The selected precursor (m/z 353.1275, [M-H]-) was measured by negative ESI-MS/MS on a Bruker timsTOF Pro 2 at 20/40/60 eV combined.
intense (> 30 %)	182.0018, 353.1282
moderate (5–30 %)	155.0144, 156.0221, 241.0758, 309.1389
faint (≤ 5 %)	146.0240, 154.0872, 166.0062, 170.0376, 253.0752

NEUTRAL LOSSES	CO2 (carbon dioxide) to 309.1389
FORMULA	C17H23ClN2O4
SMILES	COc1cc(Cl)c(C)cc1NC(=O)C(C)N1CCC(C)(C(=O)O)C1
